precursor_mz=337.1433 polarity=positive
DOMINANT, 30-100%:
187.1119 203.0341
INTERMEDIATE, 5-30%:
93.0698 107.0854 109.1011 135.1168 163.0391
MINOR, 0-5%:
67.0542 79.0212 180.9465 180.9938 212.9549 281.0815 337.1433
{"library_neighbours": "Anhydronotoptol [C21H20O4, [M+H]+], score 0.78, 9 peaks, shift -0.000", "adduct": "[M+H-H2O]+", "neutral_mass": "354.1467", "candidate_formulas": "C21H22O5 (-0.4 ppm), C22H23FOS (+3.5 ppm), C22H18N4O (-4.2 ppm), C10H24ClN8O2P (+4.9 ppm); 34 CHNOPSFCl formulas within 5 ppm", "formula": "C21H22O5", "smiles": "CC(C)=CC(O)CC(C)=CCOc1c2ccoc2cc2oc(=O)ccc12", "name": "Notopterol", "main_family": "Apiaceae", "instrument": "Orbitrap ID-X", "collision_energy": "NCE 20%"}
